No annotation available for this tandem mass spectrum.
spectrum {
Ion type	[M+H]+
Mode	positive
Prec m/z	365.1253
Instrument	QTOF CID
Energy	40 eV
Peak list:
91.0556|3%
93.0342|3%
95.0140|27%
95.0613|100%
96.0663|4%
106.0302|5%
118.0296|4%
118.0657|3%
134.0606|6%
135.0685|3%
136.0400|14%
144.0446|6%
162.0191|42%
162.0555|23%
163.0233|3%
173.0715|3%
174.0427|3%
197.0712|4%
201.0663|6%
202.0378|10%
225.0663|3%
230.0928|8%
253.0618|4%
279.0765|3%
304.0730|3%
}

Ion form [M+H]+; neutral M computed as 365.1253 - 1.0073 = 364.1180.
Even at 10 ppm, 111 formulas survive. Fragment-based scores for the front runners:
C12H16N10O2S +0.5 ppm, 98%
C16H17FN4O5 -0.8 ppm, 96%
C10H18FN8O4P +2.1 ppm, 98%
C19H16N4O4 +2.4 ppm, 98%
Tied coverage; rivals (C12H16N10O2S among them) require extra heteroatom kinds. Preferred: C19H16N4O4, +2.4 ppm, RDBE 14.
Reading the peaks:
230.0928 C12H12N3O2+, loss of C7H5NO2
201.0663 C11H9N2O2+, loss of C8H8N2O2
162.0555 C9H8NO2+, loss of C10H9N3O2
162.0191 C8H4NO3+, loss of C11H13N3O
144.0446 C9H6NO+, loss of C10H11N3O3
136.0400 C7H6NO2+, loss of C12H11N3O2
134.0606 C8H8NO+, loss of C11H9N3O3
106.0302 C6H4NO+, loss of C13H13N3O3
95.0613 C5H7N2+, loss of C14H10N2O4
The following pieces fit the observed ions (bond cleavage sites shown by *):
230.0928 *C(=O)Nc1cccc(OCCn2cccn2)c1
162.0555 *CCOc1cccc(NC(*)=O)c1
162.0191 *C(=O)c1cc(-c2ccco2)on1
136.0400 *c1cc(-c2ccco2)on1
Result: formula C19H16N4O4, SMILES O=C(Nc1cccc(OCCn2cccn2)c1)c1cc(-c2ccco2)on1
